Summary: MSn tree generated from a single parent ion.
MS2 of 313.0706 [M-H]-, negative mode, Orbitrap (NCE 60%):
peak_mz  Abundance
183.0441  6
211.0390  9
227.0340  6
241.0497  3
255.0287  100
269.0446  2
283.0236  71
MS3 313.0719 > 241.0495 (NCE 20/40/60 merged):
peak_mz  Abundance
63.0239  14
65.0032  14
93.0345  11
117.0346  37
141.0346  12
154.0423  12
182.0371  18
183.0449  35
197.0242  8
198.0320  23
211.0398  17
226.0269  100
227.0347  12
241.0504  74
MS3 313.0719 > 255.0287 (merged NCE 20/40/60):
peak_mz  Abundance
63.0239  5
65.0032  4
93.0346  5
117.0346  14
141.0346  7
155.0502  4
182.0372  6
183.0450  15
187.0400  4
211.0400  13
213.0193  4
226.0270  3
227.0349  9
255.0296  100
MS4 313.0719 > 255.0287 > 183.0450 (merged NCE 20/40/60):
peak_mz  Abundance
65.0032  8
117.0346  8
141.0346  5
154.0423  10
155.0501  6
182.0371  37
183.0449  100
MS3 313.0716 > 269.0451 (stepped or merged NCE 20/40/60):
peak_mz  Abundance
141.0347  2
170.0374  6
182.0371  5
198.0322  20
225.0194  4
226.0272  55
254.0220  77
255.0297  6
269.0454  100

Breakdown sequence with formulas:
C17H13O6- -(C3H4O2)-> C14H9O4-
C17H13O6- -(C3H6O)-> C14H7O5-
C17H13O6- -(C2H4O)-> C15H9O5-
FORMULA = C17H14O6
NAME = Ermanin
SMILES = COc1ccc(-c2oc3cc(O)cc(O)c3c(=O)c2OC)cc1
REPORTED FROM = Tanacetum microphyllum, Agnorhiza bolanderi, Zingiber zerumbet, Zingiber ottensii and others
